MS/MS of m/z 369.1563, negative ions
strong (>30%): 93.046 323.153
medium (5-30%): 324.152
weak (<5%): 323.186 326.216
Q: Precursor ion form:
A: [M+HCOO]-
Q: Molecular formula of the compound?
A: C18H20N4O2
Q: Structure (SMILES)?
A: O=C(Nc1ccncc1)NC1CCCN(C(=O)c2ccccc2)C1
Q: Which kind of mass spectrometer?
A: Bruker timsTOF Pro 2
Q: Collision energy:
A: 20 eV
Q: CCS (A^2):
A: 189.9
